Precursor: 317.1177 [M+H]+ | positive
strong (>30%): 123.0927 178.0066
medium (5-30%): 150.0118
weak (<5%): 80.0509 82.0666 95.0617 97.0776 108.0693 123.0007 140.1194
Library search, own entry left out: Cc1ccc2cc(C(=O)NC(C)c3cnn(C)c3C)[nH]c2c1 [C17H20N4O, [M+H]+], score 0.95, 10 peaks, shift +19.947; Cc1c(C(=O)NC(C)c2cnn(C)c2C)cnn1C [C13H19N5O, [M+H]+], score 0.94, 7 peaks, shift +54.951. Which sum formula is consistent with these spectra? C16H17ClN4O. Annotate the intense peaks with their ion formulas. 178.0066 C9H5ClNO+; 150.0118 C8H5ClN+; 140.1194 C7H14N3+; 123.0927 C7H11N2+; 97.0776 C5H9N2+. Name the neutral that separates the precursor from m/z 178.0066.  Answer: C7H13N3. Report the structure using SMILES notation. c1cccc2c(Cl)c(C(=O)NC(C)c3cnn(C)c3C)[nH]c12. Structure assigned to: 3-chloro-N-[1-(1,5-dimethyl-1H-pyrazol-4-yl)ethyl]-1H-indole-2-carboxamide. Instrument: Bruker timsTOF Pro 2. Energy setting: 40 eV.
